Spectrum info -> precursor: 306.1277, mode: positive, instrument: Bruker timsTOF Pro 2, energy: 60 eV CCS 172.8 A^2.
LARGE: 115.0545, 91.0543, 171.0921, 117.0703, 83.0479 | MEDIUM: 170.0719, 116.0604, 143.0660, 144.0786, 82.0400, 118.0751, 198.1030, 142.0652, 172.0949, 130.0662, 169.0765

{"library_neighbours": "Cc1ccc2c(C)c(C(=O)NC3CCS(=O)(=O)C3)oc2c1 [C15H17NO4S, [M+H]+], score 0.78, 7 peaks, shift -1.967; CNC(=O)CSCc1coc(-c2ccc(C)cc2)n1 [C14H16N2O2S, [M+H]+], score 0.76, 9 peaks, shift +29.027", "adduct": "[M+H]+", "candidate_formulas": "C15H16F5N (+0.4 ppm), C15H19N3O2S (+2.1 ppm), C17H20ClNO2 (+7.1 ppm), C15H16FN3O3 (+9.4 ppm); 40 CHNOPSFCl formulas within 10 ppm", "formula": "C15H19N3O2S", "precursor_ion": "C15H20N3O2S+", "diagnostic_ions": "91.0543 = benzyl/tropylium", "smiles": "CC(C)n1nccc1NS(=O)(=O)c1ccc2c(c1)CCC2"}
